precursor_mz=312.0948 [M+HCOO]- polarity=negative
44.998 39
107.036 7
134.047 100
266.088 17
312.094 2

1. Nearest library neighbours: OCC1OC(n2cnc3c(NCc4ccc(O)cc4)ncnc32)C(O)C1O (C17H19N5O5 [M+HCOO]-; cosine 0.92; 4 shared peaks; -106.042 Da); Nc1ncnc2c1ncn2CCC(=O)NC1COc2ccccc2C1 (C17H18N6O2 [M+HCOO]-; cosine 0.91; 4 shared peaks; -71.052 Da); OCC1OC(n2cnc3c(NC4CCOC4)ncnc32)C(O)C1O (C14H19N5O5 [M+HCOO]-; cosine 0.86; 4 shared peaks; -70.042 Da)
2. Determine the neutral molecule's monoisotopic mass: 267.0968
3. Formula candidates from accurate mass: C10H13N5O4 (-0.6 ppm), C10H21NO3S2 (+1.2 ppm), C10H19ClFN3S (-2.3 ppm), C5H13F4N5O3 (+4.3 ppm), C11H14FN5S (+4.5 ppm); 9 CHNOPSFCl formulas within 5 ppm
4. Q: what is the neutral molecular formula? C10H13N5O4
5. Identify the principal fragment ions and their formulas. 134.047 C5H4N5-
6. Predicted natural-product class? Carbohydrates / Nucleosides / Purine nucleos(t)ides
7. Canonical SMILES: Nc1ncnc2c1ncn2C1OC(CO)C(O)C1O
8. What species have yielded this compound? Crocus sativus, Ophiocordyceps sinensis, among others
9. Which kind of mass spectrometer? Orbitrap ID-X
10. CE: NCE 15/20/60 merged
